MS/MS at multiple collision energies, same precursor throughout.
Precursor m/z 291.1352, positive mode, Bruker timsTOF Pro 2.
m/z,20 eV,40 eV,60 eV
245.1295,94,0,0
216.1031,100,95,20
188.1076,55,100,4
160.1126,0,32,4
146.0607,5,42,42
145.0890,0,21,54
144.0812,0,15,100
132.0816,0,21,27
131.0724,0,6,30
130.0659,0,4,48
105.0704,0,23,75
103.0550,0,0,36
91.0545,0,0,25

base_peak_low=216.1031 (C13H14NO2+); base_peak_high=144.0812 (C10H10N+)
- Adduct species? [M+H]+
- Main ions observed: 245.1295 C14H17N2O2+, 216.1031 C13H14NO2+, 188.1076 C12H14NO+, 160.1126 C11H14N+, 146.0607 C9H8NO+, 145.0890 C10H11N+, 144.0812 C10H10N+, 132.0816 C9H10N+
- What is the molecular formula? C15H18N2O4
- 2D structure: Cc1cc(C)cc(N2CCC(C(=O)NCC(=O)O)C2=O)c1
- Which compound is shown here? 2-{[1-(3,5-dimethylphenyl)-2-oxopyrrolidin-3-yl]formamido}acetic acid
